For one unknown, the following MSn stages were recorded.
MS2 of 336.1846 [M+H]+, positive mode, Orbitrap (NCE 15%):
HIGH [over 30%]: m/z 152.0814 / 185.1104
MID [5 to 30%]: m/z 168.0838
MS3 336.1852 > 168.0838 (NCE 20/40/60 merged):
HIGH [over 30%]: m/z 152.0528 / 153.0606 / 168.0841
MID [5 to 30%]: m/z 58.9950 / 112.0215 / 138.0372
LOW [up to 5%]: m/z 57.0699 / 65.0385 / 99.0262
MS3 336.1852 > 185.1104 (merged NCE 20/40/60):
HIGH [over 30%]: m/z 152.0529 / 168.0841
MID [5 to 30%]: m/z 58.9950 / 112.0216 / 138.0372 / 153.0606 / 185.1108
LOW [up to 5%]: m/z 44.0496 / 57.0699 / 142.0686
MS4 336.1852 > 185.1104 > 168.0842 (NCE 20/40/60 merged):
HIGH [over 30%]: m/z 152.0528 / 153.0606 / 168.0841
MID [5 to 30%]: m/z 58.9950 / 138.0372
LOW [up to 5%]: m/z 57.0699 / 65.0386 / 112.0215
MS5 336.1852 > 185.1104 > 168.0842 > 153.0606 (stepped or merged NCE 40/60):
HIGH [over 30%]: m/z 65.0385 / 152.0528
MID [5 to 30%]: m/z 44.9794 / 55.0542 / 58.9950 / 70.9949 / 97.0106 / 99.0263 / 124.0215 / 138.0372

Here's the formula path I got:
C16H26N5OS+ -(C7H12N4O)-> C9H14NS+
C16H26N5OS+ -(C7H9N3O)-> C9H17N2S+ -(H3N)-> C9H14NS+ -(CH3)-> C8H11NS+
{"formula": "C16H25N5OS", "smiles": "CCc1cc(NC(=O)NC(C)c2nc(C(C)(C)C)cs2)n(C)n1", "name": "1-[1-(4-tert-butyl-1,3-thiazol-2-yl)ethyl]-3-(3-ethyl-1-methyl-1H-pyrazol-5-yl)urea"}
